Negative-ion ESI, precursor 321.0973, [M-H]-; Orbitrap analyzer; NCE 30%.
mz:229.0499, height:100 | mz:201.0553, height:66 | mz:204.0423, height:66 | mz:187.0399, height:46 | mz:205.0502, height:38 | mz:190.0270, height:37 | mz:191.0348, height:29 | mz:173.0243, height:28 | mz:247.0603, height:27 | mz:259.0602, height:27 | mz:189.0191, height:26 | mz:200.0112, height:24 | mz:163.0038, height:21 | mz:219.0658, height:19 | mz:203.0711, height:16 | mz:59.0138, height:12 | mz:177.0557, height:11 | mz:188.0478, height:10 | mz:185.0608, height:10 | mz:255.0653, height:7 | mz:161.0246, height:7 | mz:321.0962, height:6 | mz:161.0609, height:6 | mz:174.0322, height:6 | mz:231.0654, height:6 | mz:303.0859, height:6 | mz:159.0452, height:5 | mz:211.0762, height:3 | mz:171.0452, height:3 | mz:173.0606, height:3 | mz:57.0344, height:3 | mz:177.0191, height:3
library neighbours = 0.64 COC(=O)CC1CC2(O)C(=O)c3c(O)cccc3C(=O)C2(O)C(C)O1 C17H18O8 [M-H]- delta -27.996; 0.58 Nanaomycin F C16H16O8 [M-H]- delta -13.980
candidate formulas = C10H19FN6OS2 (0.0 ppm), C16H18O7 (-2.1 ppm), C17H19FO3S (+2.1 ppm), C8H20ClFN4O6 (-3.0 ppm), C7H20F2N6O2S2 (-3.6 ppm); 33 CHNOPSFCl formulas within 5 ppm
formula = C16H18O7
class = Naphthopyranones
np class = Polyketides; Naphthalenes
smiles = CC1OC(CCO)CC2(O)C(=O)c3cccc(O)c3C(=O)C12O
